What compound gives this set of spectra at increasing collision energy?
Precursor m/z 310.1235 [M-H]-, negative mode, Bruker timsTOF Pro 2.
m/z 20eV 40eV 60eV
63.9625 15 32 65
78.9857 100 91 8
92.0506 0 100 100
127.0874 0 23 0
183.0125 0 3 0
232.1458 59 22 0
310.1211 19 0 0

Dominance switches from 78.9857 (CH3O2S-) to 92.0506 (C6H6N-) across the collision energy range.
- Give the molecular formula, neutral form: C14H21N3O3S
- Proposed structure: CS(=O)(=O)N1CCCCC1C(=O)NCCc1cccnc1
